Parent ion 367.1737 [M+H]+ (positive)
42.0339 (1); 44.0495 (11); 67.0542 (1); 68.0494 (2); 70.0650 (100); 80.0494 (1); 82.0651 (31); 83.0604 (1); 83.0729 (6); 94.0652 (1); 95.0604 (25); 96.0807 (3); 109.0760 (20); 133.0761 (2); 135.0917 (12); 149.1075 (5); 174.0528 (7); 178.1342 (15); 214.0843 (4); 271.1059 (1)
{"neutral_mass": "366.1667", "formula": "C18H21F3N4O", "groups": "amide; tertiary amine; benzene ring; piperidine; pyrazole; trifluoromethyl", "smiles": "c1ccc(C(F)(F)F)cc1NC(=O)CN1CCCC(c2ccnn2C)C1", "instrument": "Orbitrap ID-X", "collision_energy": "NCE 60%"}
